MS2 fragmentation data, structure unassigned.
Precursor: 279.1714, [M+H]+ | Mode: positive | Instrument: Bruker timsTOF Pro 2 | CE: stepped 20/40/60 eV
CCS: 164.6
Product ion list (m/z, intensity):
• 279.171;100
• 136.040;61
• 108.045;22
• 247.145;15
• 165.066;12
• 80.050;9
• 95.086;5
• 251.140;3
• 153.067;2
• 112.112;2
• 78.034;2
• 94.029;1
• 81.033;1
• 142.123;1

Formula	C15H22N2O3
Smiles	COCC1(C)CCN(C(=O)c2ncoc2C2CC2)CC1
